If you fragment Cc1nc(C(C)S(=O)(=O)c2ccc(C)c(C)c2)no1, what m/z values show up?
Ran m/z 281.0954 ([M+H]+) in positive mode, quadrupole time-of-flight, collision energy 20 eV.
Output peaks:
Ion m/z	norm. int.	annotation
107.086	23	C8H11+
111.056	43	C5H7N2O+
133.102	12
153.038	100	C8H9OS+
158.097	10
171.048	39	C8H11O2S+
175.124	33
281.096	46	C13H17N2O3S+
